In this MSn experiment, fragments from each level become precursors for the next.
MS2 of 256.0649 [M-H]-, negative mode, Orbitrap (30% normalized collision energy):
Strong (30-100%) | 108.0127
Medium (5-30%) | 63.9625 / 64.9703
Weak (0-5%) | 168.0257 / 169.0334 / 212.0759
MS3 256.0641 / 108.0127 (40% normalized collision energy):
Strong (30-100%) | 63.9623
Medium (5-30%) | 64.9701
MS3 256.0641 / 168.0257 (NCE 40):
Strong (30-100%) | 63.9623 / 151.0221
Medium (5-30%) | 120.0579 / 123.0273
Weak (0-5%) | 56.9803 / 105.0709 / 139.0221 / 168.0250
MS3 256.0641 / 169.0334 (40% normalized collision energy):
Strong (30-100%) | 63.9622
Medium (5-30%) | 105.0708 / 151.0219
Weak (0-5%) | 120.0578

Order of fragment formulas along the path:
C11H14NO4S-, minus C9H8O2 gives C2H6NO2S-
C11H14NO4S-, minus C3H6NO2 gives C8H8O2S-
C11H14NO4S-, minus C3H5NO2 gives C8H9O2S-
FORMULA: C11H15NO4S
SMILES: Cc1cc(C(=O)O)cc(S(=O)(=O)N(C)C)c1C
